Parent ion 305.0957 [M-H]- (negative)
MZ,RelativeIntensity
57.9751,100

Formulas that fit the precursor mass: C9H19N6O2PS (+0.6 ppm), C13H20FO5P (-0.9 ppm), C15H18N2O3S (-2.7 ppm), C8H18N8OS2 (-5.0 ppm); 27 CHNOPSFCl formulas within 5 ppm
Empirical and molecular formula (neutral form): C15H18N2O3S
Elucidated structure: O(C(=O)C1C2NC(=S)NC1(C)Oc1ccccc12)C(C)C
Instrument: Orbitrap ID-X
Collision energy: NCE 15
